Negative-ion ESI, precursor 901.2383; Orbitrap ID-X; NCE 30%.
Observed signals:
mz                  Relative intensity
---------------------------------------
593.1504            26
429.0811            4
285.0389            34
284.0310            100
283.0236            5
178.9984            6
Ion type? [M-H]-. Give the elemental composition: C42H46O22. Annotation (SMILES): CC1OC(OC2C(Oc3c(-c4ccc(O)cc4)oc4cc(OC5OC(CO)C(O)C(O)C5OC(=O)C=Cc5ccc(O)cc5)cc(O)c4c3=O)OC(CO)C(O)C2O)C(O)C(O)C1O. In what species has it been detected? Allium ursinum.
